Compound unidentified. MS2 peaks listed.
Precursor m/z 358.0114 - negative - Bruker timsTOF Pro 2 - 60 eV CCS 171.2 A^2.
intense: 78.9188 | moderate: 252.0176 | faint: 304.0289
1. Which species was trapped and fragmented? [M-H]-
2. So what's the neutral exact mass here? 359.0191
3. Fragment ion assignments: 78.9188 Br-
4. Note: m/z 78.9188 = Br-
5. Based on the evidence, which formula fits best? C14H18BrNO3S
6. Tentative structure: Cc1c(Br)ccc2c1N(C(=O)C(C)S(C)(=O)=O)CCC2
